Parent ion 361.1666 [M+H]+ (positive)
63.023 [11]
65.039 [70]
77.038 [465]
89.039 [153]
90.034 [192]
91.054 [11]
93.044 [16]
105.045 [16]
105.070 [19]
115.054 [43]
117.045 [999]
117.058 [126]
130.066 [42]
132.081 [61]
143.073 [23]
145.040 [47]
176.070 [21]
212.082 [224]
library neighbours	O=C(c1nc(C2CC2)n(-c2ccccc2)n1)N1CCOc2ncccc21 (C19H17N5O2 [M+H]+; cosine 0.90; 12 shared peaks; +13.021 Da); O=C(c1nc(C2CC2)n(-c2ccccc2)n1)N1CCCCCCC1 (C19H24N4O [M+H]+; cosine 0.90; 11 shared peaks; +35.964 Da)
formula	C21H20N4O2
fragments	212.082 C12H10N3O+; 90.034 C6H4N+; 77.038 C6H5+
smiles	O=C(c1nc(C2CC2)n(-c2ccccc2)n1)N1CC(CO)c2ccccc21
name	[1-(5-cyclopropyl-1-phenyl-1H-1,2,4-triazole-3-carbonyl)-2,3-dihydro-1H-indol-3-yl]methanol
instrument	Bruker timsTOF Pro 2
collision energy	60 eV
ccs	190.9
